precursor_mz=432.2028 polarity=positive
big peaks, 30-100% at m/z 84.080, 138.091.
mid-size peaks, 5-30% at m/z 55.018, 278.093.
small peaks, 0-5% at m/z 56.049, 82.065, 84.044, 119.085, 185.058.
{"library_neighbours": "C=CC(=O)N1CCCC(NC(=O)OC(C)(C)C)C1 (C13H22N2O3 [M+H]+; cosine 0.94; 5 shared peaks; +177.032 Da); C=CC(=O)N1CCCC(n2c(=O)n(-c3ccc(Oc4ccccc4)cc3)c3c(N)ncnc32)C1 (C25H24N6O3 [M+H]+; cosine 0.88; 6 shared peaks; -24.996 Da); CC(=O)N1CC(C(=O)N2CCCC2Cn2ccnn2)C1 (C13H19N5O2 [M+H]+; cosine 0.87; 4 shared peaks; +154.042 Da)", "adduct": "[M+H]+", "formula": "C24H25N5O3", "fragments": "278.093 C16H12N3O2+; 138.091 C8H12NO+; 84.080 C5H10N+; 84.044 C4H6NO+; 56.049 C3H6N+; 55.018 C3H3O+", "name": "Btk inhibitor 2", "smiles": "C=CC(=O)N1CCCC(n2nc(-c3ccc(Oc4ccccc4)cc3)c(C(N)=O)c2N)C1", "instrument": "Orbitrap ID-X", "collision_energy": "NCE 60"}
